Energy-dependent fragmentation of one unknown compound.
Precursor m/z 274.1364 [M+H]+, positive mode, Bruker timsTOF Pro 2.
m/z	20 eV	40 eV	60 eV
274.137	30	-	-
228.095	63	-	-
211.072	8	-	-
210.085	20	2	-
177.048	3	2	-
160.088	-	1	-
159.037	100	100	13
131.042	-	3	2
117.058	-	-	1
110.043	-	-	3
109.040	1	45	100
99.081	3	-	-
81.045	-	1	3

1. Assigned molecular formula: C12H17F2N3O2
2. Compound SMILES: CCOC1CC(NC(=O)c2cc(C)n(C(F)F)n2)C1
3. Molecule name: 1-(difluoromethyl)-5-methyl-N-[(1s,3s)-3-ethoxycyclobutyl]-1H-pyrazole-3-carboxamide
